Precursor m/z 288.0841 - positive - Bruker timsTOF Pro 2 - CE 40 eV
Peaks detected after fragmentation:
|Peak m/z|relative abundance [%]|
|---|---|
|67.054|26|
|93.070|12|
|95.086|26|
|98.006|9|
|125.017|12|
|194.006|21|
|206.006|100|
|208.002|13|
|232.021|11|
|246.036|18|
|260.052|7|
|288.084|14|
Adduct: [M+H]+
Neutral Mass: 287.0762
Precursor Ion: C11H18N3O2S2+
Fragments: 246.036 C8H12N3O2S2+; 206.006 C5H8N3O2S2+; 194.006 C4H8N3O2S2+; 95.086 C7H11+; 67.054 C5H7+
Formula: C11H17N3O2S2
Rdbe: 5
Groups: aniline nitrogen; sulfonamide; piperidine; thiazole
Smiles: C=CC1CCCCN1c1nc(C)c(S(N)(=O)=O)s1
